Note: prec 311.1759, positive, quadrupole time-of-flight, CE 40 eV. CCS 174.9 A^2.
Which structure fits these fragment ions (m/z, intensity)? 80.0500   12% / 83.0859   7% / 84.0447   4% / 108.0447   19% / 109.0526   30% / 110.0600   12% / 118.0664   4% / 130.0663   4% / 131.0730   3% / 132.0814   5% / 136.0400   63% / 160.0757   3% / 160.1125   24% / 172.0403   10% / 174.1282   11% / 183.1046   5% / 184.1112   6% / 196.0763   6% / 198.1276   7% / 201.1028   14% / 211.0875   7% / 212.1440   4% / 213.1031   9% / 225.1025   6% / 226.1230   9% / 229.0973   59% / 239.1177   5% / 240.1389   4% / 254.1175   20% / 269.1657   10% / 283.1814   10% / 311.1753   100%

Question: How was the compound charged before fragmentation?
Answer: [M+H]+
Question: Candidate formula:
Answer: C19H22N2O2
Question: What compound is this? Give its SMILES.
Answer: Cn1ccc(C(=O)N2CCCC(C)(C)c3ccccc32)cc1=O
